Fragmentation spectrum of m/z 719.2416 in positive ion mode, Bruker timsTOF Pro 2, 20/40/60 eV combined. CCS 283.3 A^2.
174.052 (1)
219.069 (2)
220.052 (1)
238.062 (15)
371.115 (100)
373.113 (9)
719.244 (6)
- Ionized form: [2M+Na]+
- Monoisotopic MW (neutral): 348.1256
- Candidate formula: C16H20N4O3S
- Formula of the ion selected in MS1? C32H40N8NaO6S2+
- Fragment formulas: 371.115 C16H20N4NaO3S+
- Key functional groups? amide, imide, methoxy, thioether, benzene ring
- SMILES: n1c(SCC(=O)NC(=O)c2ccc(OC)cc2)n[nH]c1C(C)(C)C
